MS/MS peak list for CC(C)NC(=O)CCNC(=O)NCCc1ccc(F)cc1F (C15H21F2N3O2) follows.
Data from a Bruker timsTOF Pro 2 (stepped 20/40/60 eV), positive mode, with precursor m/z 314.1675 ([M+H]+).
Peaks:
strong (>30%): 131.118 141.051 157.098
medium (5-30%): 72.045 101.039 114.092 115.051 121.045 158.078 255.095
weak (<5%): 70.028 98.024 102.091 113.108 314.168
Collision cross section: 171.2
